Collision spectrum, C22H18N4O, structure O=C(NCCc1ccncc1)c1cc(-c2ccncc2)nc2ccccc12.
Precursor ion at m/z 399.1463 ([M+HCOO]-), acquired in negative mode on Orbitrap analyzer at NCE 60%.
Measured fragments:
strong (>30%): 92.0501 [C6H6N-] 204.0684 205.0762 [C14H9N2-]
medium (5-30%): 41.9982 [CNO-] 44.9978 223.0868
weak (<5%): 249.0658
